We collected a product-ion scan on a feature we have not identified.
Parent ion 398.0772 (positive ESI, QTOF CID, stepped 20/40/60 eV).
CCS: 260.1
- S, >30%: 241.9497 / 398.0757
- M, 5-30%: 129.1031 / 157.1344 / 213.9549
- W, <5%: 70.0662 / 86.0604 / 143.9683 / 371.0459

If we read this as [M+H]+, the neutral should be 398.0772 - 1.0073 = 397.0699 Da.
The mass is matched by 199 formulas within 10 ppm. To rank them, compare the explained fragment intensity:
C12H15ClF3N7OS 0.0 ppm, 98%
C11H15F3N7O2PS +0.4 ppm, 98%
C11H16FN5O8S -1.1 ppm, 98%
C14H19Cl2F2N5S -1.8 ppm, 98%
C17H20ClN3O2S2 +3.5 ppm, 98%
While C17H20ClN3O2S2 and C11H16FN5O8S explain an equal share of the peaks, the assignment goes to C17H20ClN3O2S2 (+3.5 ppm, RDBE 9).
Observed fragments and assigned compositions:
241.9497 C9H5ClNOS2+, loss of C8H16N2O
213.9549 C8H5ClNS2+, loss of C9H16N2O2
157.1344 C8H17N2O+, loss of C9H4ClNOS2
129.1031 C6H13N2O+, loss of C11H8ClNOS2
86.0604 C4H8NO+, loss of C13H13ClN2OS2
Cleaved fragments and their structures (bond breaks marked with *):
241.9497 *C(=O)Cc1csc(-c2ccc(Cl)s2)n1
213.9549 *Cc1csc(-c2ccc(Cl)s2)n1
157.1344 *N1CCC(N2CCC(O)C2)C1
86.0604 *N1CCC(O)C1
Formula C17H20ClN3O2S2 - structure O=C(Cc1csc(-c2ccc(Cl)s2)n1)N1CCC(N2CCC(O)C2)C1.
